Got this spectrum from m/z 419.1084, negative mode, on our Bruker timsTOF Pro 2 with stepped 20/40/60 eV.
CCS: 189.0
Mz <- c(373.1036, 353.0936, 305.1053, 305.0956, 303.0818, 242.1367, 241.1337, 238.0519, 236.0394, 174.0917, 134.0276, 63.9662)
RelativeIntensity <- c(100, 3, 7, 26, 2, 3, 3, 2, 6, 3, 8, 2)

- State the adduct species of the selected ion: [M+HCOO]-
- Write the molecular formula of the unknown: C16H20F2N2O4S
- 2D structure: O=C(c1cccc(S(=O)(=O)NCC2CC2)c1)N1CCC(OC(F)F)C1
- Name: N-(cyclopropylmethyl)-3-[(3S)-3-(difluoromethoxy)pyrrolidine-1-carbonyl]benzene-1-sulfonamide
